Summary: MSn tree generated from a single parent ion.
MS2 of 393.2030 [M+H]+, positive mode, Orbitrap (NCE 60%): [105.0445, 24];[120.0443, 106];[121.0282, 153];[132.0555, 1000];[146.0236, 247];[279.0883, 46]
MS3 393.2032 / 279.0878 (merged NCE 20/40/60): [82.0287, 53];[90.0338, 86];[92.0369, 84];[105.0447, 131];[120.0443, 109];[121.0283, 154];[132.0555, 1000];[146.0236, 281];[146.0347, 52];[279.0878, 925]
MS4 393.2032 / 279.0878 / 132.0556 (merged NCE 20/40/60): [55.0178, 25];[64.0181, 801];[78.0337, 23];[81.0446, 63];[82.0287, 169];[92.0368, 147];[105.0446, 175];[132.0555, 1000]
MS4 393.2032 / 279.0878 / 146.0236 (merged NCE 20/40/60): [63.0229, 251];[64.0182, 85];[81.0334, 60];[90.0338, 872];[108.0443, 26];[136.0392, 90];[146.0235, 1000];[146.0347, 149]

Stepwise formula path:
C21H25N6O2+, minus C6H14N2 gives C15H11N4O2+, minus C8H5NO2 gives C7H6N3+
C21H25N6O2+, minus C6H14N2 gives C15H11N4O2+, minus C7H7N3 gives C8H4NO2+
- What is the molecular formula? C21H24N6O2
- Molecular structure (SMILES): CCN1CCN(C(=O)c2ccc(NC(=O)c3nc(C)nc4[nH]ccc34)cc2)CC1
